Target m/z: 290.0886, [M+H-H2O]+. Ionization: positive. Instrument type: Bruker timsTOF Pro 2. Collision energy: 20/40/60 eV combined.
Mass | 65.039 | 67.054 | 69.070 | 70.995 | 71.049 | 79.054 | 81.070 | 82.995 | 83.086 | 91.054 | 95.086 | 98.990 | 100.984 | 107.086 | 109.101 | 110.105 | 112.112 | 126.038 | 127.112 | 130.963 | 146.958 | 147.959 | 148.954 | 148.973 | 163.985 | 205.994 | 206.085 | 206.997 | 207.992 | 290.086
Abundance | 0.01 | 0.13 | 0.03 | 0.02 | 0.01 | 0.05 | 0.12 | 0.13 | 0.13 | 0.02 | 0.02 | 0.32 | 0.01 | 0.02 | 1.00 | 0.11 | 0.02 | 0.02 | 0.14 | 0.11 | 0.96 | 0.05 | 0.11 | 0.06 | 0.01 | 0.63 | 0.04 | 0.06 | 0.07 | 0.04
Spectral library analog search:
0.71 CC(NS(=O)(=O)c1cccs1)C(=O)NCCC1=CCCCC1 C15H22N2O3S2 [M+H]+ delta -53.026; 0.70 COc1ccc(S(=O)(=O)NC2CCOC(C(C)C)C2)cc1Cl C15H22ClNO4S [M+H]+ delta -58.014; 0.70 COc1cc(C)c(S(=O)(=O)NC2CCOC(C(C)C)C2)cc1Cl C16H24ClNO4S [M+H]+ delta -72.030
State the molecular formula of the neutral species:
C12H21NO4S2
Formula, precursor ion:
C12H20NO3S2+
Key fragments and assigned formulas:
205.994 C6H8NO3S2+, 146.958 C4H3O2S2+, 109.101 C8H13+
Best-matching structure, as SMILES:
CC(C)(C)C(O)CC(CO)NS(=O)(=O)c1cccs1
